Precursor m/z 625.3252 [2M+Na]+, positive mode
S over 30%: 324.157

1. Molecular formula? C18H23NO3
2. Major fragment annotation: 324.157 C18H23NNaO3+
3. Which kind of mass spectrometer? Bruker timsTOF Pro 2
4. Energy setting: 40 eV
5. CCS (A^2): 250.8
